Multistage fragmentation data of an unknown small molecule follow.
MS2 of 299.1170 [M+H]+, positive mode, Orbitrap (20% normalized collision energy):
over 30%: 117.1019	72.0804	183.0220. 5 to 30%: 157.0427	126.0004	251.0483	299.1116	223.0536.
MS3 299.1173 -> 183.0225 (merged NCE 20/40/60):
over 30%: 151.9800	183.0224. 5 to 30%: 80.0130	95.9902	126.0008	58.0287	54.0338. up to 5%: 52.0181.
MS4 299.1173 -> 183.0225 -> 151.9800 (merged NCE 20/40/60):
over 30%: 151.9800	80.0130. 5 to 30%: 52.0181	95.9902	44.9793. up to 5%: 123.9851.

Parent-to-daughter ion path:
C12H19N4O3S+ -(C5H12N2O)-> C7H7N2O2S+ -(CH5N)-> C6H2NO2S+
Question: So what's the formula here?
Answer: C12H18N4O3S
Question: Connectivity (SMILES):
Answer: CNC(=O)c1ccsc1NC(=O)NC(C(N)=O)C(C)C
